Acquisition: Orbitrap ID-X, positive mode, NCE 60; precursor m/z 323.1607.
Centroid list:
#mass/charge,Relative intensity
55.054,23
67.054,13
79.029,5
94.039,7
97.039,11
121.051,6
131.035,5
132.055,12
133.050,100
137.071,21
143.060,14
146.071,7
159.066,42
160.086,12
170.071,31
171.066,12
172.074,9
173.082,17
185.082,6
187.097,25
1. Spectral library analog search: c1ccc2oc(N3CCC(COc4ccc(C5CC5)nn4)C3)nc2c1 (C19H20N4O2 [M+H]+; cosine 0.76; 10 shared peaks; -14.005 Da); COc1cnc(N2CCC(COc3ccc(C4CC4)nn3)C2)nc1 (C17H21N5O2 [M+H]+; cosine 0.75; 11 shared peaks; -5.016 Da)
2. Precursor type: [M+H]+
3. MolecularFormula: C17H18N6O
4. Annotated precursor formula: C17H19N6O+
5. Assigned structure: N#Cc1nccnc1N1CCC(COc2ccc(C3CC3)nn2)C1
